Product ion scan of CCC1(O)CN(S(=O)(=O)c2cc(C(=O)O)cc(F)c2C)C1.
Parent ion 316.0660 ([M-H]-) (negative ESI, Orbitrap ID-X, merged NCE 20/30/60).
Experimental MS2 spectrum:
m/z: 63.962 89.039 109.046 123.062 153.036 173.008 216.997 316.065
intensity: 6 27 92 3 18 100 38 35
